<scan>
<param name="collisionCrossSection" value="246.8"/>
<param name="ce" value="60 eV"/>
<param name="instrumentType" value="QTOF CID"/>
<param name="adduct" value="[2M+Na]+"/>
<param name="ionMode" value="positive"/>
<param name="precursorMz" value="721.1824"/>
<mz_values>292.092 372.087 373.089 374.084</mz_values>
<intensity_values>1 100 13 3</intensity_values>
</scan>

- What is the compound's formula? C15H18F3NO3S
- Does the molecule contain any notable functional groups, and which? amide; sulfone; benzene ring; trifluoromethyl
- Best-matching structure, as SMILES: CC(C(=O)N(Cc1ccc(C(F)(F)F)cc1)C1CC1)S(C)(=O)=O
